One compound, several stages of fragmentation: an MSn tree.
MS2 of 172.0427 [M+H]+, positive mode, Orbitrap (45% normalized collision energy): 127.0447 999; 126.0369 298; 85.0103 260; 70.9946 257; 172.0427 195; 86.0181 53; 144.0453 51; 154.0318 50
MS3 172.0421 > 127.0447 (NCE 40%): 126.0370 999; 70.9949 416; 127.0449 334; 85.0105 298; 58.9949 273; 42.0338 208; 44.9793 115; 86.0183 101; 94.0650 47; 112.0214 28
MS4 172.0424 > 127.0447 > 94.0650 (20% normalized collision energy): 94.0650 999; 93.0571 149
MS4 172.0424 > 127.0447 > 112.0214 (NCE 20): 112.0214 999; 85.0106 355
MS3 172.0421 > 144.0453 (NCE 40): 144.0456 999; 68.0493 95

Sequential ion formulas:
C7H10NO2S+ -(CHO2)-> C6H9NS+ -(HS)-> C6H8N+
C7H10NO2S+ -(CHO2)-> C6H9NS+ -(CH3)-> C5H6NS+
FORMULA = C7H9NO2S
SMILES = Cc1nc(C)c(CC(=O)O)s1
